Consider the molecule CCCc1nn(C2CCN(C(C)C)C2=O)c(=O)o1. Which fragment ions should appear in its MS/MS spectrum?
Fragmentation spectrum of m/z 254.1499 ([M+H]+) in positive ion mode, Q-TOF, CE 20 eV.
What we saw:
mass | I | Ion
72.081 | 18 | C4H10N+
99.056 | 72 | C4H7N2O+
110.061 | 6 | C6H8NO+
113.108 | 22 | C6H13N2+
125.084 | 29 | C7H11NO+
141.103 | 52 | C7H13N2O+
142.110 | 31 | C7H14N2O+
143.119 | 24 | C7H15N2O+
183.150 | 15 | 
210.161 | 36 | C11H20N3O+
212.103 | 4 | C9H14N3O3+
254.150 | 100 | C12H20N3O3+
Collision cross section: 157.0
